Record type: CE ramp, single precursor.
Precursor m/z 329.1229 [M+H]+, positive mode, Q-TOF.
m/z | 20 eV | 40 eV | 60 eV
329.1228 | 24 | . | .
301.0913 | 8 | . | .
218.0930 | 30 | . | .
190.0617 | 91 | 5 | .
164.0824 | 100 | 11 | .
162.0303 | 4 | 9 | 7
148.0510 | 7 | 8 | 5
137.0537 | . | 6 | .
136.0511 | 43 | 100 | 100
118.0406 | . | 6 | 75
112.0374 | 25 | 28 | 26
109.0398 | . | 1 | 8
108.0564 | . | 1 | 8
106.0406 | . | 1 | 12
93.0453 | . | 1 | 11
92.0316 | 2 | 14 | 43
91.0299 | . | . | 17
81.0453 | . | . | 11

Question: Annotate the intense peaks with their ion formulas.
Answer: 218.0930 C11H12N3O2+, 190.0617 C9H8N3O2+, 136.0511 C6H6N3O+, 112.0374 C3H5F3N+, 93.0453 C5H5N2+, 92.0316 C3H4F2N+, 81.0453 C4H5N2+
Question: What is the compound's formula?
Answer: C14H15F3N4O2
Question: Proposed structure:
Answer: CCOc1ncccc1-c1noc(C2CN(CC(F)(F)F)C2)n1
